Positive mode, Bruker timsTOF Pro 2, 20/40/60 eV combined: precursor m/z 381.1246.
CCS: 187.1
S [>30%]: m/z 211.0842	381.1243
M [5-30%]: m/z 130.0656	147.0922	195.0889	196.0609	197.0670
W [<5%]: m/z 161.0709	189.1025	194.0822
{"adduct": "[M+Na]+", "candidate_formulas": "C10H24FN6O3PS (+0.4 ppm), C19H19F5O (-0.6 ppm), C19H22N2O3S (+0.7 ppm); 90 CHNOPSFCl formulas within 10 ppm", "formula": "C19H22N2O3S", "precursor_ion": "C19H22N2NaO3S+", "smiles": "CCc1ccc(S(=O)(=O)N2CCCc3cccc(NC(C)=O)c32)cc1"}
